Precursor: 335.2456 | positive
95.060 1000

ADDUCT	[M+H]+
CANDIDATE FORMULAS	C18H30N4O2 (+4.3 ppm), C13H28F2N8 (-6.5 ppm), C23H30N2 (-7.7 ppm); 12 CHNOPSFCl formulas within 10 ppm
FORMULA	C18H30N4O2
SMILES	C1(CC(=O)NCC(=O)N(Cc2cnn(C)c2)C(C)C)CCCCC1
INSTRUMENT	Bruker timsTOF Pro 2
COLLISION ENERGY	60 eV
CCS	183.2
